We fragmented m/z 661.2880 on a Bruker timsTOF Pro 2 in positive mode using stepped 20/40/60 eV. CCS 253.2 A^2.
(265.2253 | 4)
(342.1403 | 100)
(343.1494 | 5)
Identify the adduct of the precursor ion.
[2M+Na]+
Formula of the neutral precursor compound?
C17H19F2N3O
Calc. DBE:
9
